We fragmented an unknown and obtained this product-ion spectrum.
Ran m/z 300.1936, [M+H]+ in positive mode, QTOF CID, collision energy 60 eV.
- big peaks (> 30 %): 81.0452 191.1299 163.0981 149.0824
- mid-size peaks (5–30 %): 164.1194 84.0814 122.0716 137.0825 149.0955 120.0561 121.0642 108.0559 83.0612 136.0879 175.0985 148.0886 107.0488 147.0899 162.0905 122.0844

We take [M+H]+, so the intact neutral weighs 300.1936 - 1.0073 = 299.1863 Da.
10 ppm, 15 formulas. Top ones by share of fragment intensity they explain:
C15H21N7 +1.6 ppm, 99%
C12H22FN7O -2.2 ppm, 97%
C14H25N3O4 +6.1 ppm, 95%
C12H25N7S -9.7 ppm, 97%
Fragment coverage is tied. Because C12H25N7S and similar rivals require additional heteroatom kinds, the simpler C15H21N7 is chosen (+1.6 ppm; RDBE 9).
Subformula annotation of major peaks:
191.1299 C10H15N4+, loss of C5H7N3
164.1194 C9H14N3+, loss of C6H8N4
163.0981 C8H11N4+, loss of C7H11N3
149.0955 C8H11N3+, loss of C7H11N4
149.0824 C7H9N4+, loss of C8H13N3
137.0825 C6H9N4+, loss of C9H13N3
122.0716 C6H8N3+, loss of C9H14N4
84.0814 C5H10N+, loss of C10H12N6
81.0452 C4H5N2+, loss of C11H17N5
Rough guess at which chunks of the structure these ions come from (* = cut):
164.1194 *CCC(*)CNc1ccnc(C)n1
149.0955 *CC(*)CNc1ccnc(C)n1
149.0824 *CCN(*)c1cc(NC)ncn1
137.0825 *CN(*)c1cc(NC)ncn1
All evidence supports C15H21N7 with the connectivity CNc1cc(N2CCCC2CNc2ccnc(C)n2)ncn1.
